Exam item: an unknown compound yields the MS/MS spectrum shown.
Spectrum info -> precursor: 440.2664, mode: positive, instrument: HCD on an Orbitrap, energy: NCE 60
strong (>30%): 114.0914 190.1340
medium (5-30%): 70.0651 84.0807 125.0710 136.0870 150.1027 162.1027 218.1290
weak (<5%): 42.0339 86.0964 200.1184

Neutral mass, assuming [M+H]+: 440.2664 - 1.0073 = 439.2591 Da.
Entry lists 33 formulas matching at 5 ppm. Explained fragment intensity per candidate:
C21H34FN5O4 -0.8 ppm, 100%
C24H33N5O3 +1.8 ppm, 100%
C22H38N3O4P -2.0 ppm, 100%
Parsimony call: C24H33N5O3 (+1.8 ppm, RDBE 11) beats C21H34FN5O4, which covers the fragments equally but needs more heteroatom kinds.
Peak-by-peak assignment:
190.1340 C11H16N3+, loss of C13H18N2O3
162.1027 C9H12N3+, loss of C15H22N2O3
136.0870 C7H10N3+, loss of C17H24N2O3
125.0710 C6H9N2O+, loss of C18H25N3O2
114.0914 C6H12NO+, loss of C18H22N4O2
84.0807 C5H10N+, loss of C19H24N4O3; tetrahydropyridinium (piperidine type)
70.0651 C4H8N+, loss of C20H26N4O3
These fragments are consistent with EiM08-38574, C24H33N5O3 (Cc1cc(C)nc(N2CCCC(C(=O)Nc3ccccc3OCCN3CCOCC3)C2)n1).
